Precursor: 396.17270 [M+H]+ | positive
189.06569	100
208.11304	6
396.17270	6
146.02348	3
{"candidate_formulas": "C17H26ClN7S (-1.2 ppm), C22H22FN3O3 (+2.3 ppm), C16H24F3N3O5 (-3.5 ppm); 50 CHNOPSFCl formulas within 5 ppm", "formula": "C22H22FN3O3", "smiles": "O=C(c1ccc(F)cc1)C1CCN(CCn2c(=O)[nH]c3ccccc3c2=O)CC1", "name": "Ketanserin", "instrument": "Orbitrap ID-X", "collision_energy": "30% (normalized)"}
